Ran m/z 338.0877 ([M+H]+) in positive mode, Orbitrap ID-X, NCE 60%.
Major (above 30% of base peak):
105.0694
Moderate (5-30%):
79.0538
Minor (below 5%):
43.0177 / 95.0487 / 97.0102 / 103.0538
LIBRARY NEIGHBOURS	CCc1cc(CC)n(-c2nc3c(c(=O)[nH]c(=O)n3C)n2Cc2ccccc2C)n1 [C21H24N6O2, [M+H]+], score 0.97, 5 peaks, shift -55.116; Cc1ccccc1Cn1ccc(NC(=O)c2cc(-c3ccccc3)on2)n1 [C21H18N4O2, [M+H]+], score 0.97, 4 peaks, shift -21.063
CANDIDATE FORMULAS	C16H19NO3S2 (-0.6 ppm), C14H13F2N5OS (-1.4 ppm), C9H16F4N3O4P (-3.1 ppm), C16H17ClFN3S (-3.4 ppm); 39 CHNOPSFCl formulas within 5 ppm
FORMULA	C16H19NO3S2
SMILES	CC(=O)c1ccc(CCNS(=O)(=O)Cc2cccc(C)c2)s1
